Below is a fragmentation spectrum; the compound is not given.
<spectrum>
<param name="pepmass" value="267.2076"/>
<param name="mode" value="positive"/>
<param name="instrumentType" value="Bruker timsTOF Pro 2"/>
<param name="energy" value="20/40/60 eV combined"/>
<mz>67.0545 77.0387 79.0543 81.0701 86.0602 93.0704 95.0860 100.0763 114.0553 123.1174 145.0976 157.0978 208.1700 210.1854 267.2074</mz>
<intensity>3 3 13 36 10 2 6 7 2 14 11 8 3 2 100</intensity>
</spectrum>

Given [M+H]+, one obtains M = 267.2076 - 1.0073 = 266.2003 Da.
5 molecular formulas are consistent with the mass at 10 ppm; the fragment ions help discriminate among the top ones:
C8H26N8S +0.8 ppm, 7%
C12H27FN2O3 -0.9 ppm, 2%
C15H26N2O2 +3.4 ppm, 100%
C10H27ClN6 +6.6 ppm, 0%
C8H23FN8O +9.2 ppm, 18%
m/z 123.1174 fits C9H15+ from C15H26N2O2 but has no sub-formula in C8H23FN8O.
C15H26N2O2 is favoured by the fragmentation data (+3.4 ppm; RDBE 4).
Working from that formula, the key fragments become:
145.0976 C6H13N2O2+, loss of C9H14
123.1174 C9H15+, loss of C6H12N2O2
86.0602 C4H8NO+, loss of C11H19NO
81.0701 C6H9+, loss of C9H18N2O2
79.0543 C6H7+, loss of C9H20N2O2
Bond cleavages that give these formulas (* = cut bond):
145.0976 *N1CCOC(C(=O)NC)C1
123.1174 *CC1C(C)=CCCC1C
Record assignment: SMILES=CNC(=O)C1CN(CC2C(C)=CCCC2C)CCO1; formula=C15H26N2O2
